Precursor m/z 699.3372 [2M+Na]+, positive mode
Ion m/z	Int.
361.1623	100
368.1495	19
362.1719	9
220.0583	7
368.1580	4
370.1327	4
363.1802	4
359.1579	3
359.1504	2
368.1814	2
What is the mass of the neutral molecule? 338.1743
Neutral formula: C19H22N4O2
Instrument: Bruker timsTOF Pro 2
Energy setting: 60 eV
CCS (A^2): 261.6
